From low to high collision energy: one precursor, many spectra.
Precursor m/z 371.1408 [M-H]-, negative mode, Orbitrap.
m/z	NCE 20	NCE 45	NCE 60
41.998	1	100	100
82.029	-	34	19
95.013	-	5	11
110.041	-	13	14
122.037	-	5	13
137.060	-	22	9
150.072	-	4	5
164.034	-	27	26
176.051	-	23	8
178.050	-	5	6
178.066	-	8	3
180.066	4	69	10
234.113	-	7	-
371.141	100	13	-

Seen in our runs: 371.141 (C20H20FN2O4-) tops the low-energy scan, 41.998 (CNO-) tops the high-energy scan.
1. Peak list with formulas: 180.066 C9H10NO3-; 164.034 C8H6NO3-; 137.060 C8H9O2-; 122.037 C7H6O2-; 110.041 C6H5FN-; 95.013 C5H3O2-; 82.029 C4H4NO-; 41.998 CNO-
2. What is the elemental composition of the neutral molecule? C20H21FN2O4
3. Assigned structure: COc1cc(OC)cc(C(=O)NCC2CC(=O)N(c3ccc(F)cc3)C2)c1
